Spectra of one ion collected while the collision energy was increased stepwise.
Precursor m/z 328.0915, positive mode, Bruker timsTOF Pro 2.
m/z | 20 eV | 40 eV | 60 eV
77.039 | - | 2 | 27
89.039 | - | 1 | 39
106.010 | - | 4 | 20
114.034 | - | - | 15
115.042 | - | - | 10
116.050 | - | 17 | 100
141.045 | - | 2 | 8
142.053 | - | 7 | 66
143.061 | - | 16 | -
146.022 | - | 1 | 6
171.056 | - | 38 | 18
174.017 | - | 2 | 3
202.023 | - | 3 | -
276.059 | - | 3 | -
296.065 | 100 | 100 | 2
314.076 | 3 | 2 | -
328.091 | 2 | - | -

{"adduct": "[M+H]+", "fragments": "296.065 C13H9F3N3O2+; 143.061 C9H7N2+; 106.010 C3H2F2NO+; 77.039 C6H5+", "formula": "C14H12F3N3O3", "smiles": "C(=O)(OC)c1cc(C(=O)NCC(F)(F)F)n(-c2ccccc2)n1", "name": "methyl 1-phenyl-5-[(2,2,2-trifluoroethyl)carbamoyl]-1H-pyrazole-3-carboxylate"}
